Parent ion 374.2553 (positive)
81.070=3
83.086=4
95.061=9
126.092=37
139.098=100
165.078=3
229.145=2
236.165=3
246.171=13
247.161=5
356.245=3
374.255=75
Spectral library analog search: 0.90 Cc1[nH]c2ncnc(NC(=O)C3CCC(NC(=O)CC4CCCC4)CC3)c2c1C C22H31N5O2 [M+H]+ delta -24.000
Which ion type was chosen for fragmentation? [M+H]+
Formulas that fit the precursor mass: C20H31N5O2 (+0.7 ppm), C15H34F3N5S (-1.8 ppm), C20H39NOS2 (+1.9 ppm), C17H32F5N3 (-9.7 ppm); 19 CHNOPSFCl formulas within 10 ppm
Molecular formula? C20H31N5O2
Please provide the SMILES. CN(C)c1cc(NC(=O)C2CCC(NC(=O)CC3CCCC3)CC2)ncn1
Which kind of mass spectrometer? Bruker timsTOF Pro 2
Collision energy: stepped 20/40/60 eV
CCS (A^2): 195.1
